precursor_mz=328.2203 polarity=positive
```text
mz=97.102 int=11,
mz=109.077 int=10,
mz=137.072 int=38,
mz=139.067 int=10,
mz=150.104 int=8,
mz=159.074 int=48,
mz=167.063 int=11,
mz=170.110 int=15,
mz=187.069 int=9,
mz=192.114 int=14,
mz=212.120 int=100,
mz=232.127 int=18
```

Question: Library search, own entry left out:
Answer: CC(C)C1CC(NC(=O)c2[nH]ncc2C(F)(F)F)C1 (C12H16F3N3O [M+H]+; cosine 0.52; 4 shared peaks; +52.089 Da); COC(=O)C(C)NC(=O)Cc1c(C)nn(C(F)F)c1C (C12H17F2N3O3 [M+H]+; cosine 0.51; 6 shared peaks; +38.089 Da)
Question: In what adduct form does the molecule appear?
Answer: [M+H]+
Question: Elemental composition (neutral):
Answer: C17H27F2N3O
Question: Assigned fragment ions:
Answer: 232.127 C10H16F2N3O+, 212.120 C10H15FN3O+, 192.114 C10H14N3O+, 159.074 C7H9F2N2+, 137.072 C7H9N2O+
Question: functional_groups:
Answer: amide, pyrazole
Question: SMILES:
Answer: CCN(C(=O)Cc1c(C)nn(C(F)F)c1C)C1CCCCC1C
Question: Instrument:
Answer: Bruker timsTOF Pro 2
Question: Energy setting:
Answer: 40 eV
Question: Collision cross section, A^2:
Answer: 179.1
